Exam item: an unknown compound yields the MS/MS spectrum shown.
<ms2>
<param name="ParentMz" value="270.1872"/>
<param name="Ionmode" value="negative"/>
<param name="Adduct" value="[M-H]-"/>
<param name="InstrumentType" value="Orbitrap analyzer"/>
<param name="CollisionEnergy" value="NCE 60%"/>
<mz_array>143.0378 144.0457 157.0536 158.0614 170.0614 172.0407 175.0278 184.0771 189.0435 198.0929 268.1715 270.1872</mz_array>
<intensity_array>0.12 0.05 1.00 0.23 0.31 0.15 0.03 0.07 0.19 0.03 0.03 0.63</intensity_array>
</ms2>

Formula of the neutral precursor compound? C18H25NO. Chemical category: Organoheterocyclic compounds > Quinolines and derivatives. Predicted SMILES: CCCCCCCCCc1cc(=O)c2ccccc2[nH]1. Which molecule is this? 2-Nonylquinolin-4(1h)-One. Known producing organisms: Ruta graveolens, Pseudomonas aeruginosa.
